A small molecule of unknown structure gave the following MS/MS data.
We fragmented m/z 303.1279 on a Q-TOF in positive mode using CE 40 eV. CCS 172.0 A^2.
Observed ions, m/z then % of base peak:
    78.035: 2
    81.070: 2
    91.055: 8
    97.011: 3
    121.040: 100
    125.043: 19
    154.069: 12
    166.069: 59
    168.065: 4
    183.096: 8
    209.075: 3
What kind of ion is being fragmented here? [M+H]+. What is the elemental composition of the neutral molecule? C15H18N4OS. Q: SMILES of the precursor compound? c1cncc(NC(=O)NCC2CCCc3sc(C)nc32)c1.
